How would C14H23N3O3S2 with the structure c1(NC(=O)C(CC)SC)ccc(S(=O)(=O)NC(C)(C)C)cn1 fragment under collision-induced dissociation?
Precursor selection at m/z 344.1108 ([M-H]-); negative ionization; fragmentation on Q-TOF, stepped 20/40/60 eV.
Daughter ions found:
92.0385: 11
93.0464: 55
108.0330: 6
119.0252: 2
155.9982: 4
228.0814: 100
344.1116: 91
